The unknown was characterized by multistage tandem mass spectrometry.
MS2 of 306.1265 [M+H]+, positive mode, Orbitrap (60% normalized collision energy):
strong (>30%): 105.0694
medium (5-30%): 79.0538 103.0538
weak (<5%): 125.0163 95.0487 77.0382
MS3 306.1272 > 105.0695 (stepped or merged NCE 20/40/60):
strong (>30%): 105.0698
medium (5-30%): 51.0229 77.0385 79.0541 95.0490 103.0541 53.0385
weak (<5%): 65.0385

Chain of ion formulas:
C15H20N3O2S+ -(C7H11N3O2S)-> C8H9+
What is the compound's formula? C15H19N3O2S. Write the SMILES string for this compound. CNC(=O)Cn1c(CO)cnc1SCc1ccccc1C.
